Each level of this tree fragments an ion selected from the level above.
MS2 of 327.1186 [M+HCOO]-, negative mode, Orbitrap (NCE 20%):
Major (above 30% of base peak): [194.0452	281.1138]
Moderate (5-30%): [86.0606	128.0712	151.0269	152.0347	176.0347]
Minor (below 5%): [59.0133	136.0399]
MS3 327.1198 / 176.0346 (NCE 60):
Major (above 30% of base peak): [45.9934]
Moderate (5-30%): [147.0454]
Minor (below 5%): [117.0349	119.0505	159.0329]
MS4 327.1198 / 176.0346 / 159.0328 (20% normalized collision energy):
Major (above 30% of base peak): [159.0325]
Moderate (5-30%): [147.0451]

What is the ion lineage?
C14H19N2O7-, minus C5H13NO4 gives C9H6NO3-, minus HO gives C9H5NO2-
FORMULA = C13H18N2O5
CLASS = Benzenoids / Benzene and substituted derivatives
NAME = Corynecin III
SMILES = CC(C)C(=O)NC(CO)C(O)c1ccc([N+](=O)[O-])cc1
